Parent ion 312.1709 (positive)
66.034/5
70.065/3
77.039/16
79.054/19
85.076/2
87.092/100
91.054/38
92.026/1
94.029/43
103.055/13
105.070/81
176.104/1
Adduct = [M+H]+
Neutral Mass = 311.1634
Formula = C18H21N3O2
Fragments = 105.070 C8H9+; 103.055 C8H7+; 94.029 C5H4NO+; 91.054 C7H7+; 87.092 C4H11N2+; 79.054 C6H7+; 77.039 C6H5+; 66.034 C4H4N+
Smiles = C1CN(C(=O)c2ccc[nH]2)CCN1C(=O)CCc1ccccc1
Instrument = Bruker timsTOF Pro 2
Collision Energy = 60 eV
Ccs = 163.5
